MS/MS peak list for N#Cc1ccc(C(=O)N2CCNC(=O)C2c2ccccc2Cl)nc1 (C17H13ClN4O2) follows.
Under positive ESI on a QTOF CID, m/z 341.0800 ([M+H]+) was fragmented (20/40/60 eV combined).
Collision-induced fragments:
**+++ [> 30 %]** 103.030 [C6H3N2+] 130.041 173.083 [C9H9N4+] 174.067 [C9H8N3O+] 313.086 [C16H14ClN4O+]
**++ [5–30 %]** 125.016 [C7H6Cl+] 131.025 [C7H3N2O+] 171.067 [C9H7N4+]
CCS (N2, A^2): 177.8
